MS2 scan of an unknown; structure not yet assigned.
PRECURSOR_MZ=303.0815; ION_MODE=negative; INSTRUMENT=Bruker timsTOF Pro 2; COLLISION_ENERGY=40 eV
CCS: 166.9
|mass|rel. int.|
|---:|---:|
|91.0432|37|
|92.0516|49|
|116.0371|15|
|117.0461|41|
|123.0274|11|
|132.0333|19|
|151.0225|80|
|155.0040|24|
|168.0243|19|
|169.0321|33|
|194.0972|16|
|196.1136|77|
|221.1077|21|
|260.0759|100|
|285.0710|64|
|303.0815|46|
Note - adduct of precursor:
[M-H]-
What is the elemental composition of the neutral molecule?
C15H16N2O3S
Best-matching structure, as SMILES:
S(=O)(=O)(Nc1ccccc1C(N)=O)c1cc(C)ccc1C
